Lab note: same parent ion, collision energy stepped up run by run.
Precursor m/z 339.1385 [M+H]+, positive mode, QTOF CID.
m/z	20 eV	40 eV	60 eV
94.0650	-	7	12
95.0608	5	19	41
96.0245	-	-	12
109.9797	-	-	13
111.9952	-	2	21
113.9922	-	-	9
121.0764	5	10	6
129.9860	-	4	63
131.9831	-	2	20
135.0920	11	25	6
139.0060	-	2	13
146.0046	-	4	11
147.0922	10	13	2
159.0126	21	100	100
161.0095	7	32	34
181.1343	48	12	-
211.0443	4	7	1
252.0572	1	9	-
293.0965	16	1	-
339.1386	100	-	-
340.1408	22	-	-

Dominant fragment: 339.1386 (C16H21ClFN4O+) at low energy, 159.0126 (C6H5ClFN2+) at high energy.
FRAGMENTS	293.0965 C14H15ClFN4+; 181.1343 C10H17N2O+; 159.0126 C6H5ClFN2+; 147.0922 C9H11N2+; 139.0060 C6H4ClN2+; 135.0920 C8H11N2+; 129.9860 C5H2ClFN+; 121.0764 C7H9N2+
FORMULA	C16H20ClFN4O
SMILES	CCOCC1CN(c2ncc(Cl)cc2F)CC1c1cnn(C)c1
